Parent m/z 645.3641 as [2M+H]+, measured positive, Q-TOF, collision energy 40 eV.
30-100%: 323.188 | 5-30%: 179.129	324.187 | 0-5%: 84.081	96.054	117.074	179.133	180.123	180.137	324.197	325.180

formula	C19H22N4O
smiles	O=C(C1CCc2ccccc21)N1CCC(Nc2cccnn2)CC1
